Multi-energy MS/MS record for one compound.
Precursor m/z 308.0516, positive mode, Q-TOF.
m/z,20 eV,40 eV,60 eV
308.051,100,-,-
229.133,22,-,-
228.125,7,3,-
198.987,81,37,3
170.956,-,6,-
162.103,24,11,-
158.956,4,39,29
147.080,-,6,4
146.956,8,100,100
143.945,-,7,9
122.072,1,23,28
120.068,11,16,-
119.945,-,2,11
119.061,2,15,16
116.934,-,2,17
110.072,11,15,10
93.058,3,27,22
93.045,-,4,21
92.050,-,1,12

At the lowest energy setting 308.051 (C12H15BrN5+) is the base peak; at the highest, 146.956 (C3H4BrN2+) is.
PRECURSOR_TYPE:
[M+H]+
Assign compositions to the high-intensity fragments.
229.133 C12H15N5+; 198.987 C7H8BrN2+; 162.103 C9H12N3+; 158.956 C4H4BrN2+; 146.956 C3H4BrN2+; 122.072 C6H8N3+; 120.068 C7H8N2+; 119.061 C7H7N2+
Q: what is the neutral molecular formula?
C12H14BrN5
Title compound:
N-{[1-(4-bromo-1H-pyrazol-1-yl)cyclopropyl]methyl}-5-methylpyrimidin-2-amine
Suggested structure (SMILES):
Cc1cnc(NCC2(n3cc(Br)cn3)CC2)nc1
